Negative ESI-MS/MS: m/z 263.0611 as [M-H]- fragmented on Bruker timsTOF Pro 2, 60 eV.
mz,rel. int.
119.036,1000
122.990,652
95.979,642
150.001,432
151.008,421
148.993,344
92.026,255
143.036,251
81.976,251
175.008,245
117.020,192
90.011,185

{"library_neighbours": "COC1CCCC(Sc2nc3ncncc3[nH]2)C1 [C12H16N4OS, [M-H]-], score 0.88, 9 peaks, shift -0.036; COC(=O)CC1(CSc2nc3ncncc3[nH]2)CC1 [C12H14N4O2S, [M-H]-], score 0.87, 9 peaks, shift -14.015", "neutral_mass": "264.0681", "formula": "C11H12N4O2S", "groups": "ester; methoxy; thioether; imidazole; pyrimidine", "smiles": "COC(=O)C(Sc1nc2ncncc2[nH]1)C1CC1"}
